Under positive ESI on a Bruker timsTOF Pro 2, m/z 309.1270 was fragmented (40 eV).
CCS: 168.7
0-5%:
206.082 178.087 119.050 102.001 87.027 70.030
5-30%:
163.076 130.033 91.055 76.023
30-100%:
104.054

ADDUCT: [M+H]+
PRECURSOR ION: C15H21N2O3S+
DIAGNOSTIC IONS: 91.055 = benzyl/tropylium
FORMULA: C15H20N2O3S
NAME: N-[2-(2,3-dihydro-1,4-benzodioxin-6-yl)ethyl]thiomorpholine-4-carboxamide
SMILES: O=C(NCCc1ccc2c(c1)OCCO2)N1CCSCC1
